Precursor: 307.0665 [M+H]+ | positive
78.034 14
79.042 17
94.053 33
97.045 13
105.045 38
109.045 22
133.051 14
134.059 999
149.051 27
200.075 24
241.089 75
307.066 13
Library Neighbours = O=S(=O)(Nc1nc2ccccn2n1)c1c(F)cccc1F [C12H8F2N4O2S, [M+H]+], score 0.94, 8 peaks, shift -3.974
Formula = C13H11FN4O2S
Smiles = Cc1cc(F)cc(S(=O)(=O)Nc2nc3ccccn3n2)c1
Instrument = Bruker timsTOF Pro 2
Collision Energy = 40 eV
Ccs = 167.5
